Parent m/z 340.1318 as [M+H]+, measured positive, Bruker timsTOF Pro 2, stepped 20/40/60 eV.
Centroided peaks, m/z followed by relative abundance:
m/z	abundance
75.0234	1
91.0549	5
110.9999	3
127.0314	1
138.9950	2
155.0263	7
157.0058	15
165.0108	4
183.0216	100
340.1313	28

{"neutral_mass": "339.1237", "precursor_ion": "C17H23ClNO4+", "fragments": "183.0216 C9H8ClO2+, 165.0108 C9H6ClO+, 157.0058 C7H6ClO2+, 155.0263 C8H8ClO+, 91.0549 C7H7+", "formula": "C17H22ClNO4", "rdbe": "7", "smiles": "O=C(O)CC1CCCN(Cc2cc(Cl)c3c(c2)OCCO3)CC1"}
